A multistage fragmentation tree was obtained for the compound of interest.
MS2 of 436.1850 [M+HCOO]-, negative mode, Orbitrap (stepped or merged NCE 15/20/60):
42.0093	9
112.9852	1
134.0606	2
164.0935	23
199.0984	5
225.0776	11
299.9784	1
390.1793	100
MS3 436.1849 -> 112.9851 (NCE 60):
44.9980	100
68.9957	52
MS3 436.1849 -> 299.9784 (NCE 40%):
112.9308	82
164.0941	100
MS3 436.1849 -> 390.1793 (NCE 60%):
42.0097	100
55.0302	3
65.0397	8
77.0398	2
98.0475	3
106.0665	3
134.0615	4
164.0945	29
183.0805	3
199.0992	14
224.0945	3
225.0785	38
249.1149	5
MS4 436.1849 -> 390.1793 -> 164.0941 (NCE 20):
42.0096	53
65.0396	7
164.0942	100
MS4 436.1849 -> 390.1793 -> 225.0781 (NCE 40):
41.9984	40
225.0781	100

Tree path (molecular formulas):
C20H22N9O3- -(CH2O2)-> C19H20N9O- -(C12H10N4O)-> C7H10N5-
C20H22N9O3- -(CH2O2)-> C19H20N9O- -(C7H11N5)-> C12H9N4O-
1. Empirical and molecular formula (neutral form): C19H21N9O
2. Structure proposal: CC1=C(C(=O)Nc2cccc(-c3n[nH]c(C4CC4)n3)c2)C(C)n2nnnc2N1C
